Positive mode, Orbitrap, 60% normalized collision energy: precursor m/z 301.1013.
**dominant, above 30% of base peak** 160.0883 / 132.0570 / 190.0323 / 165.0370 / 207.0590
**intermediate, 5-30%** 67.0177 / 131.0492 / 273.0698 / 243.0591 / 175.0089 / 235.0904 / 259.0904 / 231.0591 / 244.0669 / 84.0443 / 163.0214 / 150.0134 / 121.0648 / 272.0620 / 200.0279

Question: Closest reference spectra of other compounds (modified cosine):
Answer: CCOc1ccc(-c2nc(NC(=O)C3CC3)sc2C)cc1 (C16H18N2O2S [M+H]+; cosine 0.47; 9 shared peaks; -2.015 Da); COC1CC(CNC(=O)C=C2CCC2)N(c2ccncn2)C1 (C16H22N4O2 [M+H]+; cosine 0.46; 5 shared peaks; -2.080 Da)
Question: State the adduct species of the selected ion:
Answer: [M+H]+
Question: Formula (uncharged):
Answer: C16H16N2O2S
Question: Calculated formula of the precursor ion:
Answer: C16H17N2O2S+
Question: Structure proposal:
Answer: CCOc1ccc(-c2c(C)sc3nc(=O)cc(C)n23)cc1
